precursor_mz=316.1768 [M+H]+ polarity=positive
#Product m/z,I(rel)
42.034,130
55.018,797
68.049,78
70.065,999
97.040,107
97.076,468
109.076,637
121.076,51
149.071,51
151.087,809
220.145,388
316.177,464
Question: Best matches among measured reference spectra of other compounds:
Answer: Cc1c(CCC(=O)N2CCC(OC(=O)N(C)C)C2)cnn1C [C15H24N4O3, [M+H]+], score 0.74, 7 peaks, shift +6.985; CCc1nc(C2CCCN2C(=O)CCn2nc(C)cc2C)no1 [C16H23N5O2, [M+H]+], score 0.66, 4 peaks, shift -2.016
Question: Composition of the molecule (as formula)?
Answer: C16H21N5O2
Question: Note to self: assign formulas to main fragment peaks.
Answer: 151.087 C8H11N2O+, 109.076 C6H9N2+, 97.076 C5H9N2+, 70.065 C4H8N+, 55.018 C3H3O+
Question: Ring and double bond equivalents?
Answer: 9
Question: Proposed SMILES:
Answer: Cc1n[nH]c(C)c1CCC(=O)N1CCC(Oc2cccnn2)C1
Question: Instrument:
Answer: Orbitrap ID-X, MSn scans merged into one pseudo-MS2
Question: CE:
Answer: NCE 20/30/40/60 merged
